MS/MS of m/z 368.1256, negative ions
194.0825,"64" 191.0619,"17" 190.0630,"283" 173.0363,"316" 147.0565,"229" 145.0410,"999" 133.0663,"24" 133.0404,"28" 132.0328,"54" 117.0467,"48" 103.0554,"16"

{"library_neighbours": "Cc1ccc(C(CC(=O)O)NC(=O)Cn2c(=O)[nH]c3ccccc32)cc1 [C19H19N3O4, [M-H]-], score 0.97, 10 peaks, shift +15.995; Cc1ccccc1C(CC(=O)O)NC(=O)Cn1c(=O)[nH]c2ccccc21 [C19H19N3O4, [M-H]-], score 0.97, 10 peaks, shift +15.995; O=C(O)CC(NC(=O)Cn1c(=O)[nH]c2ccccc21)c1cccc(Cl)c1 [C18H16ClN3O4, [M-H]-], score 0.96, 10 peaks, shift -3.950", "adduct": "[M-H]-", "formula": "C19H19N3O5", "smiles": "COc1ccc(C(CC(=O)O)NC(=O)Cn2c(=O)[nH]c3ccccc32)cc1", "name": "3-(4-methoxyphenyl)-3-[2-(2-oxo-2,3-dihydro-1H-1,3-benzodiazol-1-yl)acetamido]propanoic acid", "instrument": "Bruker timsTOF Pro 2", "collision_energy": "40 eV", "ccs": "187.3"}
